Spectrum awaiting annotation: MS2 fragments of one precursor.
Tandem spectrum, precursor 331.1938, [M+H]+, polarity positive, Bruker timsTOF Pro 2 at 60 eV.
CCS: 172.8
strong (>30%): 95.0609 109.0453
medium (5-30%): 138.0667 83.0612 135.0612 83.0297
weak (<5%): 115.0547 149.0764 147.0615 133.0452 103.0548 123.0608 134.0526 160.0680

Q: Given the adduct [M+H]+, what is the neutral mass? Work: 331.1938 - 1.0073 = 330.1865 Da.
Candidates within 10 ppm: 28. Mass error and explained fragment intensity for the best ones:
C15H24F2N4O2 -0.6 ppm, 95%
C18H23FN4O +2.8 ppm, 100%
C15H27FN4OS -7.4 ppm, 95%
Top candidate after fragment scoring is C18H23FN4O at +2.8 ppm with RDBE 9.
Interpretation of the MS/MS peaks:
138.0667 C6H8N3O+, loss of C12H16FN
135.0612 C9H8F+, loss of C9H16N4O
109.0453 C7H6F+, loss of C11H18N4O; fluorobenzyl
95.0609 C5H7N2+, loss of C13H17FN2O
83.0612 C4H7N2+, loss of C14H17FN2O
Substructures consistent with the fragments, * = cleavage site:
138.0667 *C(=O)NCc1cnn(C)c1
109.0453 *Cc1cccc(F)c1
95.0609 *Cc1cnn(C)c1
83.0612 *c1cnn(C)c1
The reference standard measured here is 4-[(3-fluorophenyl)methyl]-N-[(1-methyl-1H-pyrazol-4-yl)methyl]piperidine-1-carboxamide, C18H23FN4O, Cn1cc(CNC(=O)N2CCC(Cc3cccc(F)c3)CC2)cn1.
